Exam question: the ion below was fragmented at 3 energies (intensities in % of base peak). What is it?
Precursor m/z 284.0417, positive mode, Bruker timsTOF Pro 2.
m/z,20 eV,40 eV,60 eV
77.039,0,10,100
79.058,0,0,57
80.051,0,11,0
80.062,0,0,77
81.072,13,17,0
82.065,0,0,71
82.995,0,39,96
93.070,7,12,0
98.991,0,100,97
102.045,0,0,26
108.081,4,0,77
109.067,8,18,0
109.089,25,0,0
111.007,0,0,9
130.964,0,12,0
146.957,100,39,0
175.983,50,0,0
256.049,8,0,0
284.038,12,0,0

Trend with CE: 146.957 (C4H3O2S2+) dominant early, 77.039 (C6H5+) dominant late.
{"adduct": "[M+H-H2O]+", "fragments": "175.983 C5H6NO2S2+, 146.957 C4H3O2S2+, 130.964 C4H3OS2+, 109.089 C7H11N+, 108.081 C7H10N+, 102.045 C8H6+, 93.070 C7H9+, 82.995 C4H3S+", "formula": "C12H15NO4S2", "smiles": "c1(S(=O)(=O)N2CCC3(CC2)CC3C(=O)O)cccs1"}
